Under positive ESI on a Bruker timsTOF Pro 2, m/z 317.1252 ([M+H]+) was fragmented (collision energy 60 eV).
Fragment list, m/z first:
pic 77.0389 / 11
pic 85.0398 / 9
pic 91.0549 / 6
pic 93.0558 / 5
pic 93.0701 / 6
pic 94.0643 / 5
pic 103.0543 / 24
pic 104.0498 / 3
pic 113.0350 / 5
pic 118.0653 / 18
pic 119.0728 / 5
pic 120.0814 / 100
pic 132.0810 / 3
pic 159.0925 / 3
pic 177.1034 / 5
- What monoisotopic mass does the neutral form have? 316.1172
- what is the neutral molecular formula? C15H16N4O4
- Composition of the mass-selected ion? C15H17N4O4+
- Formula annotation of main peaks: 120.0814 C8H10N+, 118.0653 C8H8N+, 103.0543 C8H7+
- Which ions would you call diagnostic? 91.0549 = benzyl/tropylium, 77.0389 = phenyl
- Output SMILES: CN1CCc2ccc(NC(=O)CN3CC(=O)NC3=O)cc2C1=O
